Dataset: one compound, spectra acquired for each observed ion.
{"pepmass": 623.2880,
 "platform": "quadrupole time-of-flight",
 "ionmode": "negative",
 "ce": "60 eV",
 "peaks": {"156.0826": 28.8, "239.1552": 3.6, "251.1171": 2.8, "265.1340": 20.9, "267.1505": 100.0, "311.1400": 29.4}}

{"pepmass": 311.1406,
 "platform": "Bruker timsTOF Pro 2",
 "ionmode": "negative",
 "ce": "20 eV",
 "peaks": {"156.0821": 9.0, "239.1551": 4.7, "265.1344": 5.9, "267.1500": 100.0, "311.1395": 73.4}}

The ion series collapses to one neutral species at 312.1476 from 623.2880 as [2M-H]-; 312.1479 from 311.1406 as [M-H]-.
1. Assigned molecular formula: C18H20N2O3
2. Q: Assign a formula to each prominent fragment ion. from the [M-H]- precursor, 267.1500 C17H19N2O-; 265.1344 C17H17N2O-; 239.1551 C16H19N2-; 156.0821 C11H10N-
3. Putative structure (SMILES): Cc1ccc2nc(C)c(C(=O)N3CCCCC3C(=O)O)cc2c1
4. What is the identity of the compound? 1-(2,6-dimethylquinoline-3-carbonyl)piperidine-2-carboxylic acid
